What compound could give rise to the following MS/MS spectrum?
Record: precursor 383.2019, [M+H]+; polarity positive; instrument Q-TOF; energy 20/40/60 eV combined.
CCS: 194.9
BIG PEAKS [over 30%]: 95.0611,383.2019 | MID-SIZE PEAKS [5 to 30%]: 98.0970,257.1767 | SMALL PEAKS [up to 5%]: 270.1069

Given [M+H]+, one obtains M = 383.2019 - 1.0073 = 382.1946 Da.
Accurate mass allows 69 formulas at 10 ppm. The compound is C20H26N6S (+1.7 ppm, 11 rings plus double bonds).
Assigned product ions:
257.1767 C15H21N4+, loss of C5H6N2S
98.0970 C6H12N+, loss of C14H15N5S
95.0611 C5H7N2+, loss of C15H20N4S
Identification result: 1-[(4-benzyl-5-{[(1-methyl-1H-imidazol-2-yl)methyl]sulfanyl}-4H-1,2,4-triazol-3-yl)methyl]piperidine (C20H26N6S) with SMILES Cn1ccnc1CSc1nnc(CN2CCCCC2)n1Cc1ccccc1.
